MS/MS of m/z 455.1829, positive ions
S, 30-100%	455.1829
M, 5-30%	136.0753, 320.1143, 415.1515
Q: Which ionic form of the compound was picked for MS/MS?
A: [M+H]+
Q: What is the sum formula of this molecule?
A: C25H22N6O3
Q: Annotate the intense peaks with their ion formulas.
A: 415.1515 C22H19N6O3+, 320.1143 C17H14N5O2+, 136.0753 C8H10NO+
Q: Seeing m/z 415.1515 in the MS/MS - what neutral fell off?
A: C3H4
Q: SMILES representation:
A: CC#CC(=O)N1CCC(n2c(=O)n(-c3ccc(Oc4ccccc4)cc3)c3c(N)ncnc32)C1
Q: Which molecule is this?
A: Tirabrutinib
Q: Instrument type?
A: Orbitrap ID-X
Q: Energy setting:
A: 20% (normalized)
